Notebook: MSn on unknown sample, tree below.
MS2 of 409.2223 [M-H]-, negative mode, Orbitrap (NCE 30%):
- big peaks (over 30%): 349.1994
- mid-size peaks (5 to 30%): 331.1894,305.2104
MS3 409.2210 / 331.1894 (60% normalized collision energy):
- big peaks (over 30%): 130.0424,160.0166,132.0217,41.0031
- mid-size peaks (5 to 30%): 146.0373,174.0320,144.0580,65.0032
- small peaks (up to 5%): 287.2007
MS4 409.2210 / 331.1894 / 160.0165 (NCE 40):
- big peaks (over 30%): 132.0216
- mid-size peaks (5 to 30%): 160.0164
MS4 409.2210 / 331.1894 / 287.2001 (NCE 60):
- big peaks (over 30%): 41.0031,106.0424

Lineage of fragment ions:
C22H33O7-, minus C2H6O3 gives C20H27O4-, minus C11H23O gives C9H4O3-
C22H33O7-, minus C2H6O3 gives C20H27O4-, minus CO2 gives C19H27O2-
Provide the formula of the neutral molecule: C22H34O7
Suggested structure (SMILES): CC(=O)OC(CCCCCCCCCC(C)O)Cc1cc(O)cc(O)c1C(=O)O
Common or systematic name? 2-[(2R,12S)-2-acetyloxy-12-hydroxytridecyl]-4,6-dihydroxybenzoic acid
Documented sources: Ononis viscosa
